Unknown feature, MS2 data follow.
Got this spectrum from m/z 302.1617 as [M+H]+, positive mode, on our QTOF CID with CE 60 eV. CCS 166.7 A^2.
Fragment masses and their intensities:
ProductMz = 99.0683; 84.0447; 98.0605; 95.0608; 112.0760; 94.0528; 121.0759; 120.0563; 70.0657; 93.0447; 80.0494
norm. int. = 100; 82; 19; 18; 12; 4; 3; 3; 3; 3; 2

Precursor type [M+H]+; M(neutral) = 302.1617 - 1.0073 = 301.1544 Da.
23 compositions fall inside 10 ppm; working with C15H19N5O2 (+1.8 ppm; RDBE 9).
Explained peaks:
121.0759 C7H9N2+, loss of C8H11N3O2
120.0563 C6H6N3+, loss of C9H14N2O2
112.0760 C6H10NO+, loss of C9H10N4O
98.0605 C5H8NO+, loss of C10H12N4O
95.0608 C5H7N2+, loss of C10H13N3O2
94.0528 C5H6N2+, loss of C10H14N3O2
84.0447 C4H6NO+, loss of C11H14N4O
Fragment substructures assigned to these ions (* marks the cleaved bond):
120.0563 *CN(*)Cc1ncccn1
112.0760 *CN1CCOC(C)C1*
98.0605 *C1C(C)OCCN1*
95.0608 *Cc1ncccn1
Everything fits CC1OCCN(Cc2ncccn2)C1c1nc(C2CC2)no1, a C15H19N5O2 molecule.
